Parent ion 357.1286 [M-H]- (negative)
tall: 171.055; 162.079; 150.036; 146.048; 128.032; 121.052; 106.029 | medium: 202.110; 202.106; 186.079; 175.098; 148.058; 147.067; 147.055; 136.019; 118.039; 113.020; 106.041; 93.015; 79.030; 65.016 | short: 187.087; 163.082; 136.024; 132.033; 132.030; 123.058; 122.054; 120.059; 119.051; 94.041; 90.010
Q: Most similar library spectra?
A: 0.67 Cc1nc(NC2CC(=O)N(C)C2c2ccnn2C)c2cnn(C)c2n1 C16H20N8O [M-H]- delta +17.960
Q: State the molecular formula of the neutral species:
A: C17H16F2N6O
Q: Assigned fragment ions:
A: 186.079 C9H8N5-, 175.098 C9H11N4-, 171.055 C10H7N2O-, 162.079 C7H8N5-, 150.036 C8H5FNO-, 147.067 C7H7N4-, 128.032 C6H4F2N-, 79.030 C4H3N2-
Q: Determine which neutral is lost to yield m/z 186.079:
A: C8H7F2NO
Q: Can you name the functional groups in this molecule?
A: lactam, benzene ring, pyrazole, pyrimidine, aryl fluoride
Q: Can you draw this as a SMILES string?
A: Cc1nc(NC2CC(=O)N(c3c(F)cccc3F)C2)c2cnn(C)c2n1
Q: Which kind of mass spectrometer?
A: Bruker timsTOF Pro 2
Q: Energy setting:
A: 60 eV
Q: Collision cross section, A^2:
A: 188.6
